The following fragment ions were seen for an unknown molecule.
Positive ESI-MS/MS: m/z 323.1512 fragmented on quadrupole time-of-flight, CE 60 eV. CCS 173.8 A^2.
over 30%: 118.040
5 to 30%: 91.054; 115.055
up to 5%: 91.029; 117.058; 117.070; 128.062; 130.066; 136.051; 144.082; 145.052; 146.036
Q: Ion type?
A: [M+H]+
Q: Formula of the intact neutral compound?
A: C18H18N4O2
Q: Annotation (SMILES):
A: c1(C2(C)CN(C(=O)c3ccc4nc[nH]c4n3)CCO2)ccccc1
Q: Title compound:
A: 4-{3H-imidazo[4,5-b]pyridine-5-carbonyl}-2-methyl-2-phenylmorpholine
